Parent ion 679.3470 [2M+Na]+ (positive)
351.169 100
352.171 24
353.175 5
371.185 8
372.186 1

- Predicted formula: C19H24N2O3
- Exercise: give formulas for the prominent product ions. 351.169 C19H24N2NaO3+
- Which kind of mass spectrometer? Bruker timsTOF Pro 2
- Energy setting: 40 eV
- Collision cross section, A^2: 264.7
